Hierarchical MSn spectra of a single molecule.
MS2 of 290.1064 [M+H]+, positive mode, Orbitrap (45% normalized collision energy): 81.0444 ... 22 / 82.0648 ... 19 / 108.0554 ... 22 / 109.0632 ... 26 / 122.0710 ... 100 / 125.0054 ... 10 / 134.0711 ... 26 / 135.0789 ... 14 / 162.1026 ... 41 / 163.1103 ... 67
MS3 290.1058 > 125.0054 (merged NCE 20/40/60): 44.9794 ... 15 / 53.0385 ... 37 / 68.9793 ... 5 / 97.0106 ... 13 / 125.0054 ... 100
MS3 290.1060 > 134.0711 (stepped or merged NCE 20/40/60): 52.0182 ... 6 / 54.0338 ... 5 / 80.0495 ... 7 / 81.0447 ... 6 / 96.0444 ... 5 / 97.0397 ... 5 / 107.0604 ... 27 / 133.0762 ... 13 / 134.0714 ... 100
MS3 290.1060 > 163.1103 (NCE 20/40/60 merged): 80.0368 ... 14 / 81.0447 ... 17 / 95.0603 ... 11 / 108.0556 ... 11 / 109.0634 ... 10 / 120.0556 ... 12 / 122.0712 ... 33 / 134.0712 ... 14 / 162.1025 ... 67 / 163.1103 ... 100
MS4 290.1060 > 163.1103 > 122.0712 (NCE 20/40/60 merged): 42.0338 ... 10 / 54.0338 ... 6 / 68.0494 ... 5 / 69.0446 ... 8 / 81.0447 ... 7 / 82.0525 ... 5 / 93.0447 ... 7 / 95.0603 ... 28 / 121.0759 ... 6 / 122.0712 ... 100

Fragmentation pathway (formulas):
C15H17ClN3O+ -(C8H9ClO)-> C7H8N3+
C15H17ClN3O+ -(C6H4ClO)-> C9H13N3+ -(C3H5)-> C6H8N3+
FORMULA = C15H16ClN3O
SMILES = O(c1ccccc1Cl)C1CCN(c2cnccn2)CC1
